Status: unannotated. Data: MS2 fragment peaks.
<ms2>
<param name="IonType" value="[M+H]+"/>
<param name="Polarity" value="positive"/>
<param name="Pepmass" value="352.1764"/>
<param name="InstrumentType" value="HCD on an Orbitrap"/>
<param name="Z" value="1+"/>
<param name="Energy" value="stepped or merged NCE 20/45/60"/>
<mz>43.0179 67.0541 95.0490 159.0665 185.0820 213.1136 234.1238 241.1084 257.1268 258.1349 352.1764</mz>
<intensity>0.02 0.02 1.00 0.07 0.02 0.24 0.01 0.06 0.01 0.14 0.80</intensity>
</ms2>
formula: C19H21N5O2
rdbe: 12
smiles: n1ccnc2cc(N3CCC(C(=O)NCc4ccc(C)o4)CC3)cnc12
name: N-[(5-METHYLFURAN-2-YL)METHYL]-1-{PYRIDO[2,3-B]PYRAZIN-7-YL}PIPERIDINE-4-CARBOXAMIDE
